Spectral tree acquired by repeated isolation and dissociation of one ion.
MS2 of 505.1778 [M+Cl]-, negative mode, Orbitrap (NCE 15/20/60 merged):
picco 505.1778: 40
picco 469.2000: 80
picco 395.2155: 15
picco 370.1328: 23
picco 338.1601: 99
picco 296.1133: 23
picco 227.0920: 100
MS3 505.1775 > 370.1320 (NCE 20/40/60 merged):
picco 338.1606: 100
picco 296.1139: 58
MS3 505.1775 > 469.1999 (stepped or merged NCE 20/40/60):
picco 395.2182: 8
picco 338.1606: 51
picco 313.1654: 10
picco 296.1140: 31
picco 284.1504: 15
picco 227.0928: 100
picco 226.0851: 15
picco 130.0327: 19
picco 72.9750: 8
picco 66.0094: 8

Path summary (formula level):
C23H30ClN6O3S- -(ClH)-> C23H29N6O3S-
formula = C23H30N6O3S
smiles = CCCn1c(=O)c2ccc(C(=O)NC3CCCC3)cc2n2c(SCC(=O)NC(C)C)nnc12
